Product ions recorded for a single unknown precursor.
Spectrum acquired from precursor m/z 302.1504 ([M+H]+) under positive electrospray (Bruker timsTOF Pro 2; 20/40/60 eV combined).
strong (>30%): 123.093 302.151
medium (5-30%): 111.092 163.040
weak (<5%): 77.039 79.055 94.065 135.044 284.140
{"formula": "C16H19N3O3", "smiles": "Cc1ccc(C(=O)NCc2c(C)nn(C)c2C)cc1C(=O)O"}
